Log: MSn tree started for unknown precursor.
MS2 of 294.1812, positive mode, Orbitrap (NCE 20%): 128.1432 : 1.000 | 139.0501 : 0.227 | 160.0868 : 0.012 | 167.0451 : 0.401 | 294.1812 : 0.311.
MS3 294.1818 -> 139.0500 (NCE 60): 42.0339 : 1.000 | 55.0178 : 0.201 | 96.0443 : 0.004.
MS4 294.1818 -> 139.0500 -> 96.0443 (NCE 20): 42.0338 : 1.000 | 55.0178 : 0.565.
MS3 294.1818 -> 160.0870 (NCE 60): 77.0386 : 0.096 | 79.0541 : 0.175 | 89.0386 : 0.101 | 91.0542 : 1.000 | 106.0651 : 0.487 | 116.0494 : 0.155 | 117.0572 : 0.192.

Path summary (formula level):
C15H24N3O3+ -(C9H17NO)-> C6H7N2O2+ -(CHNO)-> C5H6NO+
1. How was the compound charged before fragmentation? [M+H]+
2. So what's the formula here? C15H23N3O3
3. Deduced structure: Cc1[nH]c(=O)[nH]c(=O)c1CC(=O)N1CC(C)CCCC1C
